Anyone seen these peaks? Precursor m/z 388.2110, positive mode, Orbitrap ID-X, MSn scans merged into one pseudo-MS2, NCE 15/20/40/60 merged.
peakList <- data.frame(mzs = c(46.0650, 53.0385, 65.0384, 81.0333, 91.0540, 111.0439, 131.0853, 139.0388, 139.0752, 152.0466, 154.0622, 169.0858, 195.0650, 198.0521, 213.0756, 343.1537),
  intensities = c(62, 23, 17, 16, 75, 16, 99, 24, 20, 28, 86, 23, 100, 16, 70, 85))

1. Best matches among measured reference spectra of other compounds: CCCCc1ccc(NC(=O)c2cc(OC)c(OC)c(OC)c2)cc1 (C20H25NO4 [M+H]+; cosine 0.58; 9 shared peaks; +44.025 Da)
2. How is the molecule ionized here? [M+H]+
3. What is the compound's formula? C22H29NO5
4. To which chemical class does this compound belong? Benzenoids > Benzene and substituted derivatives > Benzoic acids and derivatives
5. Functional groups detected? ester, methoxy, tertiary amine, benzene ring
6. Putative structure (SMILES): CCC(COC(=O)c1cc(OC)c(OC)c(OC)c1)(c1ccccc1)N(C)C
